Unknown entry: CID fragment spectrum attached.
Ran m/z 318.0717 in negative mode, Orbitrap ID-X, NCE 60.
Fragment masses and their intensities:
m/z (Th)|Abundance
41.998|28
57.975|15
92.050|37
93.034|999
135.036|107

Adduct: [M-H]-
Neutral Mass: 319.0791
Precursor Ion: C15H13FN3O2S-
Fragments: 93.034 C6H5O-, 92.050 C6H6N-
Diagnostic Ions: 41.998 = cyanate
Formula: C15H14FN3O2S
Rdbe: 10
Groups: amide; aniline nitrogen; benzene ring; aryl fluoride
Smiles: C(=O)(COc1ccccc1)NNC(=S)Nc1ccc(F)cc1
